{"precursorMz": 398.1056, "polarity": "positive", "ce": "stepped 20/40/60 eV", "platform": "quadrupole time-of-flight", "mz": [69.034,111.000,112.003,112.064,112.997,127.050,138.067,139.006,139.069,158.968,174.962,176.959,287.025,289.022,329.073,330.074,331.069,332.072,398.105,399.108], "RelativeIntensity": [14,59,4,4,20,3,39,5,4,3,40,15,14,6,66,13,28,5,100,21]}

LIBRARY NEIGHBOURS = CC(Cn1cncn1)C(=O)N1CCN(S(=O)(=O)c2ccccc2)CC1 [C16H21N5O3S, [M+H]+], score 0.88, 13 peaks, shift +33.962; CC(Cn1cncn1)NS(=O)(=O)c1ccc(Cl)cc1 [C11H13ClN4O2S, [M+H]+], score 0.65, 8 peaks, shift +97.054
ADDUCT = [M+H]+
FORMULA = C16H20ClN5O3S
FRAGMENTS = 329.073 C14H18ClN2O3S+, 287.025 C11H12ClN2O3S+, 174.962 C6H4ClO2S+, 138.067 C6H8N3O+, 111.000 C6H4Cl+
RDBE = 9
GROUPS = amide; sulfonamide; benzene ring; piperazine; aryl chloride
SMILES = CC(Cn1cncn1)C(=O)N1CCN(S(=O)(=O)c2ccc(Cl)cc2)CC1
